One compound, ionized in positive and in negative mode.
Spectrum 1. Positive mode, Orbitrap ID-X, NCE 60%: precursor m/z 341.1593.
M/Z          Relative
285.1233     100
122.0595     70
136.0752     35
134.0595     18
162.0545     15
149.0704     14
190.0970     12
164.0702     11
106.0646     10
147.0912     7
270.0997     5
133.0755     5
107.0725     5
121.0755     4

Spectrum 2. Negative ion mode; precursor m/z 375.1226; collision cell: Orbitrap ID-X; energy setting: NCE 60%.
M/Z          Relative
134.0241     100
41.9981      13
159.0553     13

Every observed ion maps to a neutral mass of 340.1520 from 341.1593 as [M+H]+; 340.1532 from 375.1226 as [M+Cl]-.
Molecular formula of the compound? C18H20N4O3
Give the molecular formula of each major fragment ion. from the [M+Cl]- precursor, 134.0241 C7H4NO2-; 41.9981 CNO-
Structure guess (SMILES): COc1ccc(NC(=O)Cn2c(C)cc(-c3nnc(C)o3)c2C)cc1
